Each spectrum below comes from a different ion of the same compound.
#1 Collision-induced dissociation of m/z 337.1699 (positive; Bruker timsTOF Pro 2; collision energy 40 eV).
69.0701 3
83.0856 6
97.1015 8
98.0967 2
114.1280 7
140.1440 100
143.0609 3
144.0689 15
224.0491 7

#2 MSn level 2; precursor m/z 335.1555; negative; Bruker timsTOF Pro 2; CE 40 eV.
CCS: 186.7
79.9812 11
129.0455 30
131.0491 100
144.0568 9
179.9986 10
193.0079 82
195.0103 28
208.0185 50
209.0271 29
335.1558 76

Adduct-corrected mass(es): 336.1626 from 337.1699 as [M+H]+; 336.1628 from 335.1555 as [M-H]-.
Formula	C16H24N4O2S
Fragments	from the [M+H]+ precursor, 224.0491 C9H10N3O2S+; 144.0689 C9H8N2+; 140.1440 C9H18N+; 114.1280 C7H16N+; 97.1015 C7H13+
Smiles	CC1CC(C)CN(CCNc2ccc(S(N)(=O)=O)cc2C#N)C1
Name	3-cyano-4-{[2-(3,5-dimethylpiperidin-1-yl)ethyl]amino}benzene-1-sulfonamide
